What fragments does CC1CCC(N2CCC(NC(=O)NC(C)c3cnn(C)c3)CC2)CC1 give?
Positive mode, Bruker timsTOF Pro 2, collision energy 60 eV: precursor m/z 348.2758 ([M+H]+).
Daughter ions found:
major: 109.0764 [C6H9N2+] | moderate: 82.0656 [C5H8N+] 84.0811 [C5H10N+] 97.1014 [C7H13+] | minor: 68.0500 [C4H6N+] 83.0604 [C4H7N2+] 127.0874 [C6H11N2O+]
CCS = 189.5
